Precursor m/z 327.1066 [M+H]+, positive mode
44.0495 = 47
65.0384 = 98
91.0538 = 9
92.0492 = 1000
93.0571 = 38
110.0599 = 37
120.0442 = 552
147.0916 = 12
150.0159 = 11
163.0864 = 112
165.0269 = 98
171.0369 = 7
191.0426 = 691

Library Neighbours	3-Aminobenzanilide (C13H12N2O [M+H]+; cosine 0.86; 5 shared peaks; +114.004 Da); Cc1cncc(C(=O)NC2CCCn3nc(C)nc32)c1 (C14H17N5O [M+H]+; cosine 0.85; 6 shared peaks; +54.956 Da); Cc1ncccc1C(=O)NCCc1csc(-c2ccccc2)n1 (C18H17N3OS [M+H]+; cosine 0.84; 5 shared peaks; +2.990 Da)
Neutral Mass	326.0991
Formula	C14H13F3N4O2
Precursor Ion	C14H14F3N4O2+
Groups	amide; pyridine; trifluoromethyl
Smiles	c1cc(=O)n(CCNC(=O)Cc2cccnc2)nc1C(F)(F)F
Instrument	Orbitrap ID-X
Collision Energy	NCE 60
